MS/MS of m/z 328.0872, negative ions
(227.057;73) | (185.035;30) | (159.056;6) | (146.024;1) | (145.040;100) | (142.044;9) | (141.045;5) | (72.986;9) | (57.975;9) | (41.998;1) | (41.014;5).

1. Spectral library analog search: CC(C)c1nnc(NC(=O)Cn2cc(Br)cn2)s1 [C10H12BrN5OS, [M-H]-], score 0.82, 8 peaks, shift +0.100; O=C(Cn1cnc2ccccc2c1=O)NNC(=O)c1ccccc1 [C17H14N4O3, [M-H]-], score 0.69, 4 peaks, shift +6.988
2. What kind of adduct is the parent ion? [M-H]-
3. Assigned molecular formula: C15H15N5O2S
4. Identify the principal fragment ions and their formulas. 185.035 C10H5N2O2-; 159.056 C9H7N2O-; 145.040 C8H5N2O-; 142.044 C5H8N3S-
5. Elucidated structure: c1nc2ccccc2c(=O)n1CC(=O)Nc1nnc(CCC)s1
6. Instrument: Orbitrap ID-X
7. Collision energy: 60% (normalized)
